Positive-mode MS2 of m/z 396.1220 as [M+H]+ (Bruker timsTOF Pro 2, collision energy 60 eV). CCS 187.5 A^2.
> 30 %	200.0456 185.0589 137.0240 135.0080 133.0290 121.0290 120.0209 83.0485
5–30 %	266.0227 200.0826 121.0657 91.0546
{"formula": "C17H21N3O6S", "smiles": "CCOc1ccc(S(=O)(=O)Nc2ccn(C3CCOCC3)n2)cc1C(=O)O"}
